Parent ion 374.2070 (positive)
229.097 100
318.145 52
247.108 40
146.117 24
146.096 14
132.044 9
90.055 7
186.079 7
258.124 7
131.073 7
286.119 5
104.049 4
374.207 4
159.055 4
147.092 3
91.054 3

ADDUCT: [M+H]+
CANDIDATE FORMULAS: C16H31F3NO3P (+1.0 ppm), C20H27N3O4 (-1.2 ppm), C14H28N7O3P (+1.6 ppm), C13H27N9O2S (-3.0 ppm); 26 CHNOPSFCl formulas within 5 ppm
FORMULA: C20H27N3O4
FRAGMENTS: 318.145 C16H20N3O4+; 286.119 C15H16N3O3+; 258.124 C14H16N3O2+; 229.097 C13H13N2O2+; 186.079 C11H10N2O+; 159.055 C9H7N2O+; 146.117 C7H16NO2+; 90.055 C3H8NO2+
RDBE: 9
GROUPS: ester, amide, methoxy, benzene ring, pyrazole
NAME: methyl 2-[N-(butan-2-yl)-1-{4-hydroxy-1-[4-(propan-2-yl)phenyl]-1H-pyrazol-3-yl}formamido]acetate
SMILES: C(C)(C)c1ccc(-n2cc(O)c(C(=O)N(CC(=O)OC)C(C)CC)n2)cc1
INSTRUMENT: Orbitrap ID-X
COLLISION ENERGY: merged NCE 20/30/60
